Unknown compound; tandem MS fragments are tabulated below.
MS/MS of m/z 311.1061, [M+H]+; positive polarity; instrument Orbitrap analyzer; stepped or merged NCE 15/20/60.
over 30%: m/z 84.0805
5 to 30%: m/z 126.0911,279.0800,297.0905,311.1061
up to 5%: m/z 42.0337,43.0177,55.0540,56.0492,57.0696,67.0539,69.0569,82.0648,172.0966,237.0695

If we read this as [M+H]+, the neutral should be 311.1061 - 1.0073 = 310.0988 Da.
Formula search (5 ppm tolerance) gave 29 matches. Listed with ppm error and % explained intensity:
C14H18N2O4S +0.3 ppm, 100%
C12H12F2N6O2 -0.5 ppm, 98%
C12H20F2N2OS2 +1.0 ppm, 99%
C13H16FN4O2P -2.2 ppm, 91%
No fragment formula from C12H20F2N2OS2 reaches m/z 237.0695, yet C14H18N2O4S explains it as C11H13N2O2S+.
Fragment-based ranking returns C14H18N2O4S; error = +0.3 ppm, RDBE = 7.
Main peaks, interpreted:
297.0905 C13H17N2O4S+, loss of CH2
279.0800 C13H15N2O3S+, loss of methanol (CH4O)
126.0911 C7H12NO+, loss of C7H7NO3S
84.0805 C5H10N+, loss of C9H9NO4S
The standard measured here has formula C14H18N2O4S and structure N1(C(C)=O)CCC(C)(C(=O)Nc2cc(C(=O)OC)cs2)C1.
